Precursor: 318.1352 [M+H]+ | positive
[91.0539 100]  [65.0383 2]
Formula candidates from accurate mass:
C18H15N5O (+0.8 ppm), C10H16F5N5O (+1.3 ppm), C12H22F3NO3S (+2.1 ppm), C9H21ClFN5O4 (+4.1 ppm); 23 CHNOPSFCl formulas within 5 ppm
What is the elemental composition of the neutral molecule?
C18H15N5O
Which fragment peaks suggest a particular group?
91.0539 = benzyl/tropylium
Moieties:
amide; benzene ring; indole
Proposed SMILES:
O=C(Nc1ncn[nH]1)c1cn(Cc2ccccc2)c2ccccc12
Instrument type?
Orbitrap ID-X
Energy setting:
NCE 60
